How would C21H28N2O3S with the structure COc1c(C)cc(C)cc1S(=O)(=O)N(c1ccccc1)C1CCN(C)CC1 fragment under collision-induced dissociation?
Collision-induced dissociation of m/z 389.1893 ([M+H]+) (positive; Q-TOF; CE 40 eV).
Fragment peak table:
m/z          Relative     annotation
98.097       100          C6H12N+
97.089       41           C6H11N+
96.081       25           C6H10N+
82.066       16           C5H8N+
70.066       10           C4H8N+
